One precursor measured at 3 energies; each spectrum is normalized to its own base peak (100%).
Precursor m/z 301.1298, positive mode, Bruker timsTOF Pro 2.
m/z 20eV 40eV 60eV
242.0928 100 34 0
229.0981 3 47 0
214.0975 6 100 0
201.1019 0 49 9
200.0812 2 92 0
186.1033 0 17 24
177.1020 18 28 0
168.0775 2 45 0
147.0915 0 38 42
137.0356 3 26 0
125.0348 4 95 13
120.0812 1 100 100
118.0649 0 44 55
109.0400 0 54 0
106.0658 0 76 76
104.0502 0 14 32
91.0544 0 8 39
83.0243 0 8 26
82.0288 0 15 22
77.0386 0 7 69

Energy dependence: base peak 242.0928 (C13H12N3O2+) at low CE -> 120.0812 (C8H10N+) at high CE.
Adduct	[M+H]+
Formula	C15H16N4O3
Smiles	Cc1nnc(CC(=O)N2CCN(c3ccccc3)C(=O)C2)o1
